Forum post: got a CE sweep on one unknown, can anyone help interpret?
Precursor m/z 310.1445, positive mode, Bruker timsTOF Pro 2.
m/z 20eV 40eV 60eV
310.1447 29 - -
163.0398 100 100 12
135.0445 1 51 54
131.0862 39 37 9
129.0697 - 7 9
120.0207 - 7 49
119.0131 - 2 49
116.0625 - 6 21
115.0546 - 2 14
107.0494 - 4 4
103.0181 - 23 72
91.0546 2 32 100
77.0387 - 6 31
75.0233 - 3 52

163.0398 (C9H7O3+) is most intense at low collision energy but is overtaken by 91.0546 (C7H7+) at high collision energy.
ADDUCT	[M+H]+
FRAGMENTS	163.0398 C9H7O3+; 135.0445 C8H7O2+; 131.0862 C10H11+; 120.0207 C7H4O2+; 119.0131 C7H3O2+; 116.0625 C9H8+; 115.0546 C9H7+; 103.0181 C7H3O+
FORMULA	C19H19NO3
SMILES	COC(=O)c1ccc(C(=O)NC(c2ccccc2)C2CC2)cc1
